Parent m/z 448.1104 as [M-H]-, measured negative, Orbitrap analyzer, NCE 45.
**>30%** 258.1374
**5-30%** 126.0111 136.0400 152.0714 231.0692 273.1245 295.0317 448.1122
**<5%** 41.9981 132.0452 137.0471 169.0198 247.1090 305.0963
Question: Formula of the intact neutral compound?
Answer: C21H24ClN3O4S
Question: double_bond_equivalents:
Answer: 11
Question: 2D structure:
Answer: CCC1CC(C(=O)Nc2ccc(C)c(S(=O)(=O)Nc3ccc(Cl)cc3)c2)CC(=O)N1
